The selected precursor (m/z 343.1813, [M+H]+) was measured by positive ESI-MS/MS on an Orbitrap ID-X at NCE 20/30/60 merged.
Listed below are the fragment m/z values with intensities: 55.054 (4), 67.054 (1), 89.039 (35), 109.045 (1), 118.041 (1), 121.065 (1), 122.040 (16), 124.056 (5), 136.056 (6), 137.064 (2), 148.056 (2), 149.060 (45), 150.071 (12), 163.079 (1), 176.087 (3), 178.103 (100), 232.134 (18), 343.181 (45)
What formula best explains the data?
C20H23FN2O2
Write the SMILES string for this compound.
COCc1ccc(C(=O)NC2CCCN(c3ccccc3F)C2)cc1
